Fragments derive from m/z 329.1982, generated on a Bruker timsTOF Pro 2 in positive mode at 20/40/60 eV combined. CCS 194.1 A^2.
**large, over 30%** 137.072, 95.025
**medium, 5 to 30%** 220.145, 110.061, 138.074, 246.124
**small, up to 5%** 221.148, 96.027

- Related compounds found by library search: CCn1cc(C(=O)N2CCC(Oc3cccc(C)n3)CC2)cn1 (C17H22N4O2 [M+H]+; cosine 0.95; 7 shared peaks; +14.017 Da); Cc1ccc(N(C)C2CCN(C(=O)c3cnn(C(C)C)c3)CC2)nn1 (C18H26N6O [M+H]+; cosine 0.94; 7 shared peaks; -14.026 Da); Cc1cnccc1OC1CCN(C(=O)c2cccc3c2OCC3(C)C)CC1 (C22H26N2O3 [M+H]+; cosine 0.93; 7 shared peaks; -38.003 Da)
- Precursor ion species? [M+H]+
- Give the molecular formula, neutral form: C18H24N4O2
- Give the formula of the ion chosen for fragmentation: C18H25N4O2+
- Determine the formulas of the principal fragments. 220.145 C12H18N3O+; 137.072 C7H9N2O+; 110.061 C6H8NO+; 95.025 C4H3N2O+
- Which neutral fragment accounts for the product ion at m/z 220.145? C6H7NO
- Best-matching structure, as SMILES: Cc1cnccc1OC1CCN(C(=O)c2cnn(C(C)C)c2)CC1
